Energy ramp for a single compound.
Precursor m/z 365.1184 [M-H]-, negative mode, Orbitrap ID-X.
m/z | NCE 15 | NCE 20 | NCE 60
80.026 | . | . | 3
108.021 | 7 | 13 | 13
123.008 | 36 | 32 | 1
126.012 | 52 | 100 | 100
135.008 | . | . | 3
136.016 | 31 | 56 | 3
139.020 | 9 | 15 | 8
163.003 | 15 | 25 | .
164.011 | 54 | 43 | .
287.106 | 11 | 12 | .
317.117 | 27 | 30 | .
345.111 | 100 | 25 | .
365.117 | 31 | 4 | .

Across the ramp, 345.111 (C22H17O4-) is the base peak at the low end and 126.012 (C6H3FO2-) at the high end.
Q: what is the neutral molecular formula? C22H19FO4
Connectivity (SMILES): Cc1ccccc1-c1cccc(COc2ccc(OCC(=O)O)c(F)c2)c1
